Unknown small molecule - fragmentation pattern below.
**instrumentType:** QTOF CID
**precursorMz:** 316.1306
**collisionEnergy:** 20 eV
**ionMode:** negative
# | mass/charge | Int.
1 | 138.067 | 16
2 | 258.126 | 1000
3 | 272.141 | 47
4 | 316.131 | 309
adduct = [M-H]-
neutral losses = CO2 (carbon dioxide) to 272.141
formula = C16H19N3O4
smiles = CCn1cc(C(=O)NCCc2ccc(OCC(=O)O)cc2)cn1
